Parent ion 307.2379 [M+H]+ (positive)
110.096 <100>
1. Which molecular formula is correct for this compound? C18H30N2O2
2. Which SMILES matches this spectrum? O=C(NC1CCC2(CCOCC2)CC1)C12CCCC1NCC2
3. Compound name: rac-(3aR,6aS)-N-{3-oxaspiro[5.5]undecan-9-yl}-octahydrocyclopenta[b]pyrrole-3a-carboxamide
4. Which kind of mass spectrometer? Orbitrap ID-X
5. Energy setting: NCE 60
